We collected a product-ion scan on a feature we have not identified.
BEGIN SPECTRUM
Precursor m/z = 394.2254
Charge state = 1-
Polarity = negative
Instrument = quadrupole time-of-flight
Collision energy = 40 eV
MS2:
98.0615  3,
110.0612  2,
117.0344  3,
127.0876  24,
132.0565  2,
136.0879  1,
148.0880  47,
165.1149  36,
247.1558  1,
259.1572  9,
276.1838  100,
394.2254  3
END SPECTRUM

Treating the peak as [M-H]- leaves a neutral of 394.2254 + 1.0073 = 395.2327 Da.
Accurate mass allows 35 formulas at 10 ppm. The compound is C22H29N5O2 (+1.4 ppm, 11 rings plus double bonds).
How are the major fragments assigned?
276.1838 C14H22N5O-, loss of C8H6O
259.1572 C14H19N4O-, loss of C8H9NO
165.1149 C8H13N4-, loss of C14H15NO2
148.0880 C8H10N3-, loss of C14H18N2O2
127.0876 C6H11N2O-, loss of C16H17N3O
98.0615 C5H8NO-, loss of C17H20N4O
For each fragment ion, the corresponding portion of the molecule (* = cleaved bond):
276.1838 *N1CCCC(C(=O)N2CCCCC2c2n[nH]c(C)n2)C1
259.1572 *CCCC(C*)C(=O)N1CCCCC1c1n[nH]c(C)n1
165.1149 *N1CCCCC1c1n[nH]c(C)n1
148.0880 *CCCCC(*)c1n[nH]c(C)n1
Our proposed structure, Cc1nc(C2CCCCN2C(=O)C2CCCN(C(=O)Cc3ccccc3)C2)n[nH]1, matches the formula C22H29N5O2.
